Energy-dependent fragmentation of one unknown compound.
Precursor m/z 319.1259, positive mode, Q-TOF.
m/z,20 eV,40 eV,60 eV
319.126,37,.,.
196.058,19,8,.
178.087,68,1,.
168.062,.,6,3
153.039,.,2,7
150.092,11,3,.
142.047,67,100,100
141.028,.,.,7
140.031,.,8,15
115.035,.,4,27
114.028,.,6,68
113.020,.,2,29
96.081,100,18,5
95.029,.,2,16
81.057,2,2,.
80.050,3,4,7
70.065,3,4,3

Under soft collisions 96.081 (C6H10N+) leads; under hard collisions 142.047 (C7H6F2N+) leads.
{"adduct": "[M+H]+", "fragments": "196.058 C10H8F2NO+; 178.087 C10H12NO2+; 150.092 C9H12NO+; 142.047 C7H6F2N+; 140.031 C7H4F2N+; 115.035 C6H5F2+; 114.028 C6H4F2+; 113.020 C6H3F2+", "formula": "C17H16F2N2O2", "smiles": "C#CCN(C(=O)C1CC(=O)N(c2ccc(F)c(F)c2)C1)C1CC1"}
